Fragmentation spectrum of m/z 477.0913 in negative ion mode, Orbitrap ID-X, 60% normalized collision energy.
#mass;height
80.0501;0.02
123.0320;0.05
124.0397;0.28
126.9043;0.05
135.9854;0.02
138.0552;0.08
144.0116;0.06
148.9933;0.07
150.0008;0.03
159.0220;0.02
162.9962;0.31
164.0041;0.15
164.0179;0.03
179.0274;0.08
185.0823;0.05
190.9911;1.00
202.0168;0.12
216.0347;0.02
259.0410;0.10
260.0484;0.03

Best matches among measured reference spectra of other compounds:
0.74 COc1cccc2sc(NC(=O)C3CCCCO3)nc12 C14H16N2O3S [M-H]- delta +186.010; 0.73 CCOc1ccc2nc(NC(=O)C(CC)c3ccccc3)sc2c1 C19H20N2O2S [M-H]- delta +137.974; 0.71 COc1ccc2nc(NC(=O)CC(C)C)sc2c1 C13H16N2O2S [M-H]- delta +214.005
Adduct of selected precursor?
[M-H]-
Which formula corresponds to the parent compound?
C20H22N4O6S2
Annotation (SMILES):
O=S(=O)(c1cc(C(=O)OC)n(C)c1)N1CCCC1C(=O)Nc1nc2ccc(OC)cc2s1
